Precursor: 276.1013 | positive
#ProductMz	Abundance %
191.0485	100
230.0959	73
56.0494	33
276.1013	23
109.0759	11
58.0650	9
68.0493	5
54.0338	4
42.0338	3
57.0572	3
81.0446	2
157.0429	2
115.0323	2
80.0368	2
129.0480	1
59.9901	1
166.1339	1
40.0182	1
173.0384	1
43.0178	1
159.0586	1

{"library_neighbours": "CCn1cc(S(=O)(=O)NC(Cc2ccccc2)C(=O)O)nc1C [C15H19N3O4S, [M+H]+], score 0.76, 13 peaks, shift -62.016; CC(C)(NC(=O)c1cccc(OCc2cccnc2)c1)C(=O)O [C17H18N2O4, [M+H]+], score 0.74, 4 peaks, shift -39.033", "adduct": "[M+H]+", "neutral_mass": "275.0940", "formula": "C10H17N3O4S", "fragments": "230.0959 C9H16N3O2S+, 109.0759 C6H9N2+, 68.0493 C4H6N+, 58.0650 C3H8N+, 56.0494 C3H6N+", "smiles": "CCn1cc(S(=O)(=O)N(C)C(C)C(=O)O)nc1C", "name": "(2S)-2-(N-methyl-1-ethyl-2-methyl-1H-imidazole-4-sulfonamido)propanoic acid", "instrument": "Orbitrap ID-X, MSn scans merged into one pseudo-MS2", "collision_energy": "merged NCE 20/30/40/60"}
